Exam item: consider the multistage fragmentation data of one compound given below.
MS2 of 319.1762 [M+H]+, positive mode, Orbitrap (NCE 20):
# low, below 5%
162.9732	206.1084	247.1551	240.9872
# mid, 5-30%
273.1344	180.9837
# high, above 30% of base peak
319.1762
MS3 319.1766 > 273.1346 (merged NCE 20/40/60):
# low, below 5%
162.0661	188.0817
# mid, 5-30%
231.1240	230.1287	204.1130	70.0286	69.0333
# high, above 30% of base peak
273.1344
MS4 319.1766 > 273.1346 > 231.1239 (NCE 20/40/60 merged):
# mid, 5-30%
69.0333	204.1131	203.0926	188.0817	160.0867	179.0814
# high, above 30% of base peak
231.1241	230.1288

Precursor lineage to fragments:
C16H23N4O3+ -(C2H6O)-> C14H17N4O2+ -(C2H2O)-> C12H15N4O+
formula	C16H22N4O3
smiles	CCOC(=O)N1CCN(c2ncc3c(n2)CC(C)CC3=O)CC1
name	ethyl 4-(7-methyl-5-oxo-5,6,7,8-tetrahydroquinazolin-2-yl)piperazine-1-carboxylate
